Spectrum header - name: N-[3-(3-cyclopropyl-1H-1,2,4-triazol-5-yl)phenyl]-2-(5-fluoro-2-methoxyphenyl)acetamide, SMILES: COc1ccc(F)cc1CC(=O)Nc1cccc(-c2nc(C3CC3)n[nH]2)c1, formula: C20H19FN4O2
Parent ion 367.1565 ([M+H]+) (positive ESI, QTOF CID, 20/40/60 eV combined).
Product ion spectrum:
peak_list:
  83.0302: 22  # C5H4F+
  109.0457: 218  # C7H6F+
  111.0612: 31  # C7H8F+
  119.0608: 35
  139.0563: 220  # C8H8FO+
  145.0405: 24
  200.1064: 39
  201.1144: 508
  227.0937: 225
  367.1584: 1000  # C20H20FN4O2+
